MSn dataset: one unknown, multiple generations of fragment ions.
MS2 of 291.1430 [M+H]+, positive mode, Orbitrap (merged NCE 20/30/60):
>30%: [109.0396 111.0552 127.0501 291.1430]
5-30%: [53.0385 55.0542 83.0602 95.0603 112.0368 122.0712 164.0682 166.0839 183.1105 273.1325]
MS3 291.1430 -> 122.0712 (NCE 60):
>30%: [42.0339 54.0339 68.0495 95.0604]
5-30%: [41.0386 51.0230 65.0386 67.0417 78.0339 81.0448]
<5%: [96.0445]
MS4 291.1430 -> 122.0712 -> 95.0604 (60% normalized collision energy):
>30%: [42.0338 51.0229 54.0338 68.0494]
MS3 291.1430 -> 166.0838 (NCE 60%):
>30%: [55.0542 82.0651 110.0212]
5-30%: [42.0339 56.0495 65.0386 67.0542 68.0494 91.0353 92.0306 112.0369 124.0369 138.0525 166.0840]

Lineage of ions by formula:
C12H18F3N4O+ -(C6H10F3NO)-> C6H8N3+ -(CHN)-> C5H7N2+
C12H18F3N4O+ -(C5H7N3O)-> C7H11F3N+
Determine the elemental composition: C12H17F3N4O. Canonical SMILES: Cc1cc(C(=O)NCC2CCN(CC(F)(F)F)C2)n[nH]1. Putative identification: 3-methyl-N-{[1-(2,2,2-trifluoroethyl)pyrrolidin-3-yl]methyl}-1H-pyrazole-5-carboxamide.
